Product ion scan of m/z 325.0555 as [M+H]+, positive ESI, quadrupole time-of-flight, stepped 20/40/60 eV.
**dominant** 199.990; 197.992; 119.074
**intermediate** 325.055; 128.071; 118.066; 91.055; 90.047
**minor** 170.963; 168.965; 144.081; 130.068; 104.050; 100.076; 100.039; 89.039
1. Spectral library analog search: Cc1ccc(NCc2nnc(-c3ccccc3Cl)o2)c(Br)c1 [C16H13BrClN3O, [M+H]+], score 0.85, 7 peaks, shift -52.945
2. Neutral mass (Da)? 324.0473
3. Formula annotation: C14H17BrN2O2
4. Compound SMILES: CCNC(=O)C1CC(=O)N(c2ccc(Br)c(C)c2)C1
